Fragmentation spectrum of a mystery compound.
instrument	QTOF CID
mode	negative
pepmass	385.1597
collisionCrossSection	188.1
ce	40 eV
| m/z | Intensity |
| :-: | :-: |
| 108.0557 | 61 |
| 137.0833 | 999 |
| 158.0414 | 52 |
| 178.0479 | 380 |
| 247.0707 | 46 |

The [M-H]- assignment implies a neutral mass of 385.1597 + 1.0073 = 386.1670 Da.
Taking C19H20F2N6O from the 100 candidates at 10 ppm (+0.8 ppm error, RDBE 12).
Annotated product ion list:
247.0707 C13H9F2N2O-, loss of C6H10N4
178.0479 C10H6F2N-, loss of C9H13N5O
137.0833 C6H9N4-, loss of C13H10F2N2O
108.0557 C5H6N3-, loss of C14H13F2N3O
Each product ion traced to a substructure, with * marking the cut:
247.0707 *C(=O)Cc1c(C)nn(-c2ccc(F)cc2F)c1C
137.0833 *NCCNc1ncccn1
108.0557 *CNc1ncccn1
These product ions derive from Cc1nn(-c2ccc(F)cc2F)c(C)c1CC(=O)NCCNc1ncccn1, molecular formula C19H20F2N6O.
Similar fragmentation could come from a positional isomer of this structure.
